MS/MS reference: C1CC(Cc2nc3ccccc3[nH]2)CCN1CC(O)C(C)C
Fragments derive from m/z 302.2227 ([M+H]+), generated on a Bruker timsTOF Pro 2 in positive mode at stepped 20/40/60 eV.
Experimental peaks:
96.082	5	C6H10N+
131.061	6	C8H7N2+
132.069	12	C8H8N2+
145.077	12	C9H9N2+
168.139	9	C10H18NO+
199.124	46	C13H15N2+
302.225	100	C18H28N3O+
